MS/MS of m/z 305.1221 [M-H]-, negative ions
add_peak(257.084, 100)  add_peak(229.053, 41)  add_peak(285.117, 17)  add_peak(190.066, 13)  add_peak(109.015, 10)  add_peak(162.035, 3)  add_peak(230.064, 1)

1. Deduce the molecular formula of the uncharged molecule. C15H16F2N4O
2. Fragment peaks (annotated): 285.117 C15H14FN4O-; 257.084 C13H10FN4O-; 229.053 C11H6FN4O-
3. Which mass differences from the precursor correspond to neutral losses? FH (hydrogen fluoride) to 285.117
4. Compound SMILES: CCn1cnnc1NC(=O)C1(c2ccc(F)cc2F)CCC1
5. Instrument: Bruker timsTOF Pro 2
6. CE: 20 eV
7. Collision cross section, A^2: 168.8
